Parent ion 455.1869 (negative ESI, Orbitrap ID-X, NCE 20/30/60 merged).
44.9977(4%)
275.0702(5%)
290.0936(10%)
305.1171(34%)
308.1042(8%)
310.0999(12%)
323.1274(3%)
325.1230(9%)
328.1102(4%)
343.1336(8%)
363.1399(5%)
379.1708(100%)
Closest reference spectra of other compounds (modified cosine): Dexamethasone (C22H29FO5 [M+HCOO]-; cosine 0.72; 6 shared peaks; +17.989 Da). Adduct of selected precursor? [M+HCOO]-. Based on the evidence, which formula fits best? C22H28F2O5. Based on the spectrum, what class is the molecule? Lipids and lipid-like molecules > Steroids and steroid derivatives > Hydroxysteroids. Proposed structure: CC1CC2C3CC(F)C4=CC(=O)C=CC4(C)C3(F)C(O)CC2(C)C1(O)C(=O)CO.
